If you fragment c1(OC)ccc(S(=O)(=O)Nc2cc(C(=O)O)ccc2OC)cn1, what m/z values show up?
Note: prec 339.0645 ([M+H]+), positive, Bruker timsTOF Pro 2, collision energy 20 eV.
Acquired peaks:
m/z  Abund
339.0644  367
321.0539  744
172.0063  25
167.0578  999
152.0340  36
150.0550  305
109.0523  21
Collision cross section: 247.3
